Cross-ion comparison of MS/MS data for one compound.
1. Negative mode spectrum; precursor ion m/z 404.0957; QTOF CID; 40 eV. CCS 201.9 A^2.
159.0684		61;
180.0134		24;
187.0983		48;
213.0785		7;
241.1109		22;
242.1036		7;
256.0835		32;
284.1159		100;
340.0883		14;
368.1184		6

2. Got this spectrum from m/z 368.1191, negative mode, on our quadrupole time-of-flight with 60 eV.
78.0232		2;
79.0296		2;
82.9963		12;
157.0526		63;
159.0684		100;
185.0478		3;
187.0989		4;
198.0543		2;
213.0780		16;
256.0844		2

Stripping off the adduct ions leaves 369.1263 from 404.0957 as [M+Cl]-, 369.1264 from 368.1191 as [M-H]-.
formula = C18H19N5O2S
fragments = from the [M-H]- precursor, 213.0780 C11H9N4O-, 187.0989 C10H11N4-, 159.0684 C8H7N4-, 157.0526 C8H5N4-, 82.9963 C4H3S-
smiles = CC(NC(=O)c1cccs1)C(=O)Nc1ccc2nnc(C3CCC3)n2c1
